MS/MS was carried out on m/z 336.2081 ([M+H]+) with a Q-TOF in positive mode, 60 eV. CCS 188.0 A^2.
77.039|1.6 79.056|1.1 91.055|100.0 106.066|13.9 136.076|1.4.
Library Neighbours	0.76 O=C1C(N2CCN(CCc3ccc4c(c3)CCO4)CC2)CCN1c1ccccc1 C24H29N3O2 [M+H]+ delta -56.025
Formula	C21H25N3O
Fragments	106.066 C7H8N+, 91.055 C7H7+
Rdbe	11
Smiles	CCc1ccnc(C(=O)N2CC3CN(Cc4ccccc4)CC3C2)c1
